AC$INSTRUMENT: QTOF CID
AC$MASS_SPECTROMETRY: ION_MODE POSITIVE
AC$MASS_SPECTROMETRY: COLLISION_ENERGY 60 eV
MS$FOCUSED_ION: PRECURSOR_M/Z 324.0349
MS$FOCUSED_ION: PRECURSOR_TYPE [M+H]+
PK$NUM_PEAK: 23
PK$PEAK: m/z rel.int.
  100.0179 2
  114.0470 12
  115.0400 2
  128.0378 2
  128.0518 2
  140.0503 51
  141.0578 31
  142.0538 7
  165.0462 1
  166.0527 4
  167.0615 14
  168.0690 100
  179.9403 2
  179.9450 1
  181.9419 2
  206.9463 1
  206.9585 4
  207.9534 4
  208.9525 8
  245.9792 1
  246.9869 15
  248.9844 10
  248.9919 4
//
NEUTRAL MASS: 323.0269
FORMULA: C13H14BrN3O2
RDBE: 8
GROUPS: amide, methoxy, aniline nitrogen, nitrile, benzene ring, pyrrolidine, aryl bromide
SMILES: COC1CC(C(N)=O)N(c2ccc(C#N)cc2Br)C1
